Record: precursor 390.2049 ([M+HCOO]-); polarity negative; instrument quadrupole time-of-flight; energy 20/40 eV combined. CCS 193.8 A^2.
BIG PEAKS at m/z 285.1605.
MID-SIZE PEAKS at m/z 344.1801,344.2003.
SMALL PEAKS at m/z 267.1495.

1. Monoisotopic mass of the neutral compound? 345.2052
2. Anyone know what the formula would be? C19H27N3O3
3. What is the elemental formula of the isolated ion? C20H28N3O5-
4. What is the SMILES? NC(=O)CC1(O)CCCN(C(=O)c2cccc(CN3CCCC3)c2)C1
